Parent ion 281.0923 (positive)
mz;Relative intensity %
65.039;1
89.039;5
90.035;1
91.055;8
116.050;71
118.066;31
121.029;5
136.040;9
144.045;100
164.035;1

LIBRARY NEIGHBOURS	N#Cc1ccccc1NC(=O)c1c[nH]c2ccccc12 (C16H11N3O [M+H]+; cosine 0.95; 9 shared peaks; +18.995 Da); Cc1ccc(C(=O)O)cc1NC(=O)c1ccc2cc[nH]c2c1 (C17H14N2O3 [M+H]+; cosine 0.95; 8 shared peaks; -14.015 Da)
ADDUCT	[M+H]+
FORMULA	C16H12N2O3
FRAGMENTS	144.045 C9H6NO+; 118.066 C8H8N+; 116.050 C8H6N+
SMILES	O=C(O)c1cccc(NC(=O)c2ccc3[nH]ccc3c2)c1
NAME	3-(1H-indole-5-amido)benzoic acid
INSTRUMENT	Bruker timsTOF Pro 2
COLLISION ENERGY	40 eV
CCS	168.2
